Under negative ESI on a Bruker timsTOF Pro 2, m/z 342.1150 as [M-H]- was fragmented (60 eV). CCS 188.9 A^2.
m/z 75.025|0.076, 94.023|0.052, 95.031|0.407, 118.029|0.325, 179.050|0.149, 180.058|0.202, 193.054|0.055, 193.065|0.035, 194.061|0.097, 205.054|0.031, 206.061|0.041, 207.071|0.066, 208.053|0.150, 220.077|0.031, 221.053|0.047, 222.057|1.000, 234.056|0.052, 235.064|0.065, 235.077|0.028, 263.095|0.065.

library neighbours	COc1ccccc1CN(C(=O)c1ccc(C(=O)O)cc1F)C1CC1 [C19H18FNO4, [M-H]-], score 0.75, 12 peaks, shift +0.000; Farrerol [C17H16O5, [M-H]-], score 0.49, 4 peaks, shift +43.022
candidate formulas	C19H18FNO4 (+0.8 ppm), C12H23F2N3O2S2 (+6.7 ppm), C17H26ClNS2 (+8.0 ppm), C11H19F2N3O7 (+9.2 ppm); 65 CHNOPSFCl formulas within 10 ppm
formula	C19H18FNO4
groups	carboxylic acid, amide, methoxy, benzene ring, aryl fluoride
smiles	COc1ccc(CN(C(=O)c2ccc(C(=O)O)cc2F)C2CC2)cc1
